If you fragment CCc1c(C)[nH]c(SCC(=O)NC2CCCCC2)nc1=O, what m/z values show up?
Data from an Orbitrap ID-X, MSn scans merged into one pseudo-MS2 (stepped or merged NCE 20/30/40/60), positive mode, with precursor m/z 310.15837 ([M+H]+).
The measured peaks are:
310.15741 9 C15H24N3O2S+
211.05351 83 C9H11N2O2S+
183.05858 56 C8H11N2OS+
155.06025 3
155.04886 4
124.07550 55 C7H10NO+
100.11164 22 C6H14N+
83.08530 5 C6H11+
71.99009 5 C2H2NS+
56.04936 100 C3H6N+
55.05411 6 C4H7+
